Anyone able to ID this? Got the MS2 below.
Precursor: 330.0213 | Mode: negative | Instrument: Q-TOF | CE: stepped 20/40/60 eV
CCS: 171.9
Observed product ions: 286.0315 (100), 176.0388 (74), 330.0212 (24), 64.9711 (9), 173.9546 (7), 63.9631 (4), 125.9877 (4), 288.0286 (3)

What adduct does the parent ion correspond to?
[M-H]-
Monoisotopic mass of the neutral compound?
331.0281
Precursor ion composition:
C13H13ClNO5S-
So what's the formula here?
C13H14ClNO5S
double_bond_equivalents:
7
Which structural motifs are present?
carboxylic acid; sulfonamide; benzene ring; pyrrolidine; aryl chloride
Which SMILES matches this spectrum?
O=C(O)c1cc(Cl)cc(S(=O)(=O)N2CC3COCC3C2)c1
